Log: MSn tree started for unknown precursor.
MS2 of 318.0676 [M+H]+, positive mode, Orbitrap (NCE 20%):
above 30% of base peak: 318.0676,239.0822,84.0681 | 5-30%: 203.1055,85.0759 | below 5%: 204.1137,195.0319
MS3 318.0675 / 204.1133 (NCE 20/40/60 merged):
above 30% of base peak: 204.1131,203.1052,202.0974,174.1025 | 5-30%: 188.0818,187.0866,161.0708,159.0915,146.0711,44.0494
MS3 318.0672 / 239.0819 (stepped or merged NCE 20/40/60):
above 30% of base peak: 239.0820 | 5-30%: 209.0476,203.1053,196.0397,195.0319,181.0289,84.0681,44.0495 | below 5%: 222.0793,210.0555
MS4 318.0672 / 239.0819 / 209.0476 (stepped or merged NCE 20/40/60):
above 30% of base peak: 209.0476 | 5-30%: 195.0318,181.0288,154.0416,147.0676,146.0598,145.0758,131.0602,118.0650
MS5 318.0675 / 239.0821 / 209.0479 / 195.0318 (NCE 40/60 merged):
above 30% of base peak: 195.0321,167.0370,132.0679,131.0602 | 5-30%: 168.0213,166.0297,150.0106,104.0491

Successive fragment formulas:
C12H17ClN3O3S+, minus CH3ClO2S gives C11H14N3O+
C12H17ClN3O3S+, minus CH3O2S gives C11H14ClN3O+, minus CH4N gives C10H10ClN2O+, minus CH2 gives C9H8ClN2O+
Formula	C12H16ClN3O3S
Smiles	Cc1c(OCC2=NCCN2)ccc(Cl)c1NS(C)(=O)=O
Name	Dabuzalgron
